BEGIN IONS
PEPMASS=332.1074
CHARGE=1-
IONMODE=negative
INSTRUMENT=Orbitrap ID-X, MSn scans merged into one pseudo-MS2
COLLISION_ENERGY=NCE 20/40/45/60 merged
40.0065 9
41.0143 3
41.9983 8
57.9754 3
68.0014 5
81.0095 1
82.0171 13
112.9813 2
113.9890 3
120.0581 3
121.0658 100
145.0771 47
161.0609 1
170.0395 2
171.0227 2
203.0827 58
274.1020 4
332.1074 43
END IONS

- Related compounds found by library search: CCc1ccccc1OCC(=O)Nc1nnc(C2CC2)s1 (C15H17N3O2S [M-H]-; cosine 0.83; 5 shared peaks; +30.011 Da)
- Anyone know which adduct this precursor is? [M-H]-
- What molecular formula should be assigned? C16H19N3O3S
- Label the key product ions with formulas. 274.1020 C14H16N3OS-; 121.0658 C8H9O-; 41.9983 CNO-
- Which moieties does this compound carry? amide, benzene ring
- Library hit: 2-(2,6-dimethylphenoxy)-N-(5-tetrahydro-2-furanyl-1,3,4-thiadiazol-2-yl)acetamide
- In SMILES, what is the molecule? Cc1cccc(C)c1OCC(=O)Nc1nnc(C2CCCO2)s1
